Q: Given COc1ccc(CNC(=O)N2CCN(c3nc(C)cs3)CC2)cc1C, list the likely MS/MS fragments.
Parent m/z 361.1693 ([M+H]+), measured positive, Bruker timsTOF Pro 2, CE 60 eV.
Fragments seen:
77.039 <4> C6H5+
79.054 <6> C6H7+
91.054 <36> C7H7+
103.054 <2> C8H7+
105.070 <5> C8H9+
114.037 <3>
119.050 <8> C8H7O+
120.057 <13> C6H6N3+
135.081 <100> C9H11O+
141.049 <14> C6H9N2S+
